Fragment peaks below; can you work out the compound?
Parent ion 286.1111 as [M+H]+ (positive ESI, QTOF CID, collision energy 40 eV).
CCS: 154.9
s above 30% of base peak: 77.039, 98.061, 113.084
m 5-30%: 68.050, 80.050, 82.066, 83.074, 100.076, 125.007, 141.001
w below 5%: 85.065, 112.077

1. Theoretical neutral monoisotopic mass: 285.1035
2. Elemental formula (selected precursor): C13H20NO4S+
3. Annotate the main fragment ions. 141.001 C6H5O2S+; 113.084 C6H11NO+; 100.076 C5H10NO+; 98.061 C5H8NO+; 83.074 C5H9N+; 82.066 C5H8N+; 80.050 C5H6N+; 77.039 C6H5+
4. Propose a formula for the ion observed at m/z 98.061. C5H8NO+
5. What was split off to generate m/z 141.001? C7H15NO2
6. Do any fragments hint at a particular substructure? 77.039 = phenyl
7. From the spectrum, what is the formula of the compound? C13H19NO4S
8. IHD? 5
9. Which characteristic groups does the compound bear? methoxy; sulfonamide; benzene ring; pyrrolidine
10. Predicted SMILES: COCC1CC(OC)CN1S(=O)(=O)c1ccccc1
